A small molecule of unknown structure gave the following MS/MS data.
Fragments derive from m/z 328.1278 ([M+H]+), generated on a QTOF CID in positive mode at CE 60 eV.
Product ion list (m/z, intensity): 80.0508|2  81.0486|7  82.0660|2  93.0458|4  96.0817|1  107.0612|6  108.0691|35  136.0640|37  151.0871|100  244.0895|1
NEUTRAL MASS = 327.1195
PRECURSOR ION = C15H17F3N3O2+
FRAGMENTS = 151.0871 C8H11N2O+
FORMULA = C15H16F3N3O2
RDBE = 8
GROUPS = amide; benzene ring; pyrazole; aryl fluoride
SMILES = c1c(C(=O)Nc2cc(F)ccc2OC(F)F)nn(C)c1C(C)C
NAME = N-[2-(difluoromethoxy)-5-fluorophenyl]-1-methyl-5-(propan-2-yl)-1H-pyrazole-3-carboxamide
